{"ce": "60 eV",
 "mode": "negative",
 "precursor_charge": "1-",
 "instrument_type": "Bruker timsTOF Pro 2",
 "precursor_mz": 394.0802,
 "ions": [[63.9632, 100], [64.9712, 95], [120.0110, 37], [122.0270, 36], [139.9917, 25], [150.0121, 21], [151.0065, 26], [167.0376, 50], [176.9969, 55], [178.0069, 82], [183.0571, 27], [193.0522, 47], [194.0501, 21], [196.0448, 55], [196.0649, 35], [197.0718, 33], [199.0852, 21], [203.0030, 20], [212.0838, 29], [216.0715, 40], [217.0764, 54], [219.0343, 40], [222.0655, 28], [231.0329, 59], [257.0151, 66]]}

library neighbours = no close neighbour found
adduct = [M-H]-
neutral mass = 395.0882
formula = C15H20ClF2N3O3S
smiles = CC(C)NS(=O)(=O)c1ccc(Cl)c(C(=O)N2CCNCC2C(F)F)c1
name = 4-chloro-3-[2-(difluoromethyl)piperazine-1-carbonyl]-N-(propan-2-yl)benzene-1-sulfonamide
